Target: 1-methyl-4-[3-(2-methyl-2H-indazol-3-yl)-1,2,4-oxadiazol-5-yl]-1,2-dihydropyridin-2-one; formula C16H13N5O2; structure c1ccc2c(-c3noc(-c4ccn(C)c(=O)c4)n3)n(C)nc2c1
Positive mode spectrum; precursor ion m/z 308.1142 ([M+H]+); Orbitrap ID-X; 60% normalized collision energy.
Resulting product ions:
42.034 22
53.038 7
67.018 20
80.049 100
89.038 11
92.049 13
96.044 18
108.044 8
109.052 25
117.057 18
126.055 7
136.039 6
141.042 8
143.060 10
144.056 6
174.066 48
